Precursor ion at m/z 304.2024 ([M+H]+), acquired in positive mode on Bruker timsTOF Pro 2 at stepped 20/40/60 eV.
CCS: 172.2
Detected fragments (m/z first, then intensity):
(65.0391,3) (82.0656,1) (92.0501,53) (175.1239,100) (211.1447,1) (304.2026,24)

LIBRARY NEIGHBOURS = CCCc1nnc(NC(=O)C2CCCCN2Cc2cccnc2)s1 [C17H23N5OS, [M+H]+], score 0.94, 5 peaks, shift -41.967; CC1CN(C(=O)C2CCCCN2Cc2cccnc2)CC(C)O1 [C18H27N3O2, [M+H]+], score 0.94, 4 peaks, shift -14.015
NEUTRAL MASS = 303.1947
FORMULA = C17H25N3O2
FRAGMENTS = 175.1239 C11H15N2+; 92.0501 C6H6N+
SMILES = N1(Cc2cccnc2)CCCCC1C(=O)N1CCCC(O)C1
